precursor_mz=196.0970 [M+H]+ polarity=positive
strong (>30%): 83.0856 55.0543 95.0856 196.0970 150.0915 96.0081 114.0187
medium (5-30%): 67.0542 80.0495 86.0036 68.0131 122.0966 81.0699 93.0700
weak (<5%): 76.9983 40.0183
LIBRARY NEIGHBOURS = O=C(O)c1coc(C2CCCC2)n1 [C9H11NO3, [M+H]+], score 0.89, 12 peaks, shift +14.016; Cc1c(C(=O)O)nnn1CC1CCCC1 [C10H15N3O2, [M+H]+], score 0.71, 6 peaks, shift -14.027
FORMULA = C10H13NO3
PRECURSOR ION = C10H14NO3+
SMILES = O=C(O)c1coc(C2CCCCC2)n1
INSTRUMENT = Orbitrap ID-X
COLLISION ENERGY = 45% (normalized)
